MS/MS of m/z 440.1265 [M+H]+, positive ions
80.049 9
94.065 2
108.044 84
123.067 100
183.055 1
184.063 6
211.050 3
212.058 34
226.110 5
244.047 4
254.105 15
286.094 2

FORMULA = C22H21N3O5S
PRECURSOR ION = C22H22N3O5S+
SMILES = C1(=O)c2cc(S(=O)(=O)Nc3ccccc3OC)ccc2Oc2cccnc2N1CCC
INSTRUMENT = Orbitrap ID-X
COLLISION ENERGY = 60% (normalized)
